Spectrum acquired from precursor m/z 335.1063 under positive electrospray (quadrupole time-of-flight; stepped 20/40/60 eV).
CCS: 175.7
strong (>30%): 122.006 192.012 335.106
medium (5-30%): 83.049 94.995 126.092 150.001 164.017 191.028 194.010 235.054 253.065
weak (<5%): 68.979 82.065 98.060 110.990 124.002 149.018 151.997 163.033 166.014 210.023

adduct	[M+H]+
neutral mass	334.0987
fragments	192.012 C9H6NO2S+, 164.017 C8H6NOS+, 150.001 C7H4NOS+, 122.006 C6H4NS+, 83.049 C5H7O+
formula	C16H18N2O4S
smiles	Cc1oc(-c2cccs2)nc1C(=O)N1CCOCC12CCOC2
